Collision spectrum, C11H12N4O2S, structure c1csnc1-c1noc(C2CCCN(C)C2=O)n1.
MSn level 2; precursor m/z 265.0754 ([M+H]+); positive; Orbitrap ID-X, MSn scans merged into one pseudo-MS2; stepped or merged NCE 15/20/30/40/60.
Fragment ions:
- major [above 30% of base peak]: 265.0751 [C11H13N4O2S+] 140.0705 70.0650 [C4H8N+]
- moderate [5-30%]: 84.0805 [C5H10N+] 44.0494 [C2H6N+] 158.0810 126.0118 [C4H4N3S+] 112.0755 [C6H10NO+] 55.0541 [C4H7+] 55.0177 [C3H3O+] 83.0490 [C5H7O+] 56.9793
- minor [below 5%]: 42.0338 [C2H4N+] 62.0182 83.9901 [C3H2NS+] 53.0384 [C4H5+]
